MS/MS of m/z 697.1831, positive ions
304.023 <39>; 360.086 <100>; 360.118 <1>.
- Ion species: [2M+Na]+
- What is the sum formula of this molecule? C14H18F3NO3S
- Anyone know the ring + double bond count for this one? 5
- Instrument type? Bruker timsTOF Pro 2
- CE: 40 eV
- CCS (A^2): 239.9
